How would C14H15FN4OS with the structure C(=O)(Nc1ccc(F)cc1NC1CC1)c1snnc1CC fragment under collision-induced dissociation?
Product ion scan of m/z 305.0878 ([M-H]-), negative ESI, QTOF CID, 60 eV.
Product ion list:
• 69.989 — 1.00
• 85.012 — 0.98
• 102.022 — 0.03 "C6H2N2-"
• 115.030 — 0.02 "C7H3N2-"
• 135.037 — 0.24 "C7H4FN2-"
• 148.045 — 0.20 "C8H5FN2-"
• 150.024 — 0.11 "C7H3FN2O-"
• 163.032 — 0.04 "C8H4FN2O-"
CCS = 170.2
